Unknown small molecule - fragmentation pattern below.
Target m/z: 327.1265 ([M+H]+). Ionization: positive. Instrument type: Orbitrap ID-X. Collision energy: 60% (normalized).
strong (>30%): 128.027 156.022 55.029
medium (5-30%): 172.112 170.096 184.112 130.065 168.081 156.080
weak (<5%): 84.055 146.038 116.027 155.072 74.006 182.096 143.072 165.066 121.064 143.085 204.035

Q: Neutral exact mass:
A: 326.1201
Q: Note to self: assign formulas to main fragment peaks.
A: 184.112 C13H14N+, 172.112 C12H14N+, 170.096 C12H12N+, 156.022 C5H6N3OS+, 128.027 C4H6N3S+
Q: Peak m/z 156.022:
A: C5H6N3OS+
Q: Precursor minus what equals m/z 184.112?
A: C4H5N3OS
Q: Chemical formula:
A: C17H18N4OS
Q: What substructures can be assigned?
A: thioether; benzene ring; indole
Q: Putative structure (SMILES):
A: Cn1cnnc1SCC(=O)n1c2c(c3ccccc31)CCCC2
